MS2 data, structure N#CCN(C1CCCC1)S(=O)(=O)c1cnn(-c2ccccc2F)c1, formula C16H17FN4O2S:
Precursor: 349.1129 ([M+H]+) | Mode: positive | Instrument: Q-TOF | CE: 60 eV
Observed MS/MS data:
m/e,RA,label
75.023,3,C6H3+
83.029,7,
95.030,18,C6H4F+
102.034,4,
107.030,9,
108.037,5,
109.033,7,
115.042,3,
116.050,2,
122.041,100,
123.036,3,
133.046,60,
135.049,17,
161.052,20,C9H6FN2+
162.059,37,C6H12NO2S+
225.013,6,C9H6FN2O2S+
CCS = 178.7
